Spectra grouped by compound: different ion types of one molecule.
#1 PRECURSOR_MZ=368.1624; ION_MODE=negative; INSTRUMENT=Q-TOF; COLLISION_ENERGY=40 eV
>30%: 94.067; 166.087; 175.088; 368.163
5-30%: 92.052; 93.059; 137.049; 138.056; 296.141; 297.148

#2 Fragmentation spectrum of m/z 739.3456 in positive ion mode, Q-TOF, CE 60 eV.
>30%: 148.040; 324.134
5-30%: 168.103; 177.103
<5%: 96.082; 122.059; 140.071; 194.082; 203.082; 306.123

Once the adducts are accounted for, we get 369.1697 from 368.1624 as [M-H]-, 369.1692 from 739.3456 as [2M+H]+.
1. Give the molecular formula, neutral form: C20H23N3O4
2. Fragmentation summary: from the [M-H]- precursor, 296.141 C17H18N3O2-; 175.088 C10H11N2O-; 166.087 C9H12NO2-; 137.049 C7H7NO2-; 94.067 C6H8N-
3. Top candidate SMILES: CCOC(=O)c1c(C)[nH]c(C(=O)Nc2cccc(N3CCCC3=O)c2)c1C
